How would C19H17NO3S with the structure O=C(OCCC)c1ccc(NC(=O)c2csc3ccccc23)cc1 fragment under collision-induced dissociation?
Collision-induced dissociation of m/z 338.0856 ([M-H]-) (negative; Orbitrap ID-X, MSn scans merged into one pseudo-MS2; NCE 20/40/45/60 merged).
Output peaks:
**tall [over 30%]** 56.9803	133.0115 [C8H5S-]	338.0856 [C19H16NO3S-]
**medium [5 to 30%]** 295.0797
**short [up to 5%]** 41.9982 [CNO-]	101.0397 [C8H5-]	253.0327
